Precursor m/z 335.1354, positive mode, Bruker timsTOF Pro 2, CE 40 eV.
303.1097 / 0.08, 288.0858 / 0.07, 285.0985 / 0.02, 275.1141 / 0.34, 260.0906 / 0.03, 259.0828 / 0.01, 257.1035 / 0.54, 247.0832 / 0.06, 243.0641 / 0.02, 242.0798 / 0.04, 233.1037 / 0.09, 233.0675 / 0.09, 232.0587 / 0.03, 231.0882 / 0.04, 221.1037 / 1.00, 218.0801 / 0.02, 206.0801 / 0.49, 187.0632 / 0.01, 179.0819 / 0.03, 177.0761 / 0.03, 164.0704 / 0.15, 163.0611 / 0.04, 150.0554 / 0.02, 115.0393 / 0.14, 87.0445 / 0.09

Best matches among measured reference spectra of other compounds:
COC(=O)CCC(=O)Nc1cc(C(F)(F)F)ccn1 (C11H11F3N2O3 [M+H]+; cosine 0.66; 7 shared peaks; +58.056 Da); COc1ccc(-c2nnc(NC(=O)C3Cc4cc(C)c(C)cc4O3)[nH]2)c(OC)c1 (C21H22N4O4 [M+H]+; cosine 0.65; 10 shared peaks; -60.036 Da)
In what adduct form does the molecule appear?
[M+H]+
Formula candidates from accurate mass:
C15H18N4O5 (+1.2 ppm), C11H25F2N2O3PS (-3.1 ppm), C9H23ClN4O7 (+7.8 ppm); 66 CHNOPSFCl formulas within 10 ppm
Which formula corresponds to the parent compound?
C15H18N4O5
In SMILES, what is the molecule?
COC(=O)CCC(=O)Nc1nnc(-c2ccc(OC)cc2OC)[nH]1
